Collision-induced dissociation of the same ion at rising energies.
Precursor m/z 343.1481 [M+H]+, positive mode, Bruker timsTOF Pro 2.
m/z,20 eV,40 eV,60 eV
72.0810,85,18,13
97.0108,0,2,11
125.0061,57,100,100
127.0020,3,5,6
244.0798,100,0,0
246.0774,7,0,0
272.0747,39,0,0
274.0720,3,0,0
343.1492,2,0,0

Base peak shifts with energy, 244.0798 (C14H14NOS+) first, then 125.0061 (C6H5OS+) at the top of the ramp.
1. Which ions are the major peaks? 272.0747 C15H14NO2S+; 244.0798 C14H14NOS+; 125.0061 C6H5OS+; 97.0108 C5H5S+; 72.0810 C4H10N+
2. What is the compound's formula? C19H22N2O2S
3. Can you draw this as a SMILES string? C(c1ccccc1)C(NC(=O)c1sccc1C)C(=O)N1CCCC1
